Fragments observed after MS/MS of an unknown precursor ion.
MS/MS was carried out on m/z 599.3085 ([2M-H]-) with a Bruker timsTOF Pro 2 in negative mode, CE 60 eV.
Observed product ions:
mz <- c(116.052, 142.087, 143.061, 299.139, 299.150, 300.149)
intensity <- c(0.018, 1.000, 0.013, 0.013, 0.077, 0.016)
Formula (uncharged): C16H20N4O2
Connectivity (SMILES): O=C(O)CCC1CCCN1Cc1cn(-c2ccccc2)nn1
